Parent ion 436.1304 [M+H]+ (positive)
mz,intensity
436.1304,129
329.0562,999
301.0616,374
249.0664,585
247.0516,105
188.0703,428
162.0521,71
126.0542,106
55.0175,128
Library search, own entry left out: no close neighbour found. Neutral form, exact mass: 435.1228. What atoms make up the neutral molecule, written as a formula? C21H20F3N3O2S. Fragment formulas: 329.0562 C14H12F3N2O2S+; 301.0616 C13H12F3N2OS+; 249.0664 C10H12F3N2S+; 188.0703 C11H10NO2+; 55.0175 C3H3O+. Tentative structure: c1ccc(N=C2SC(CC(=O)Nc3cccc(C)c3)C(=O)N2CC)cc1C(F)(F)F. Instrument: Orbitrap ID-X. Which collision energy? NCE 30.
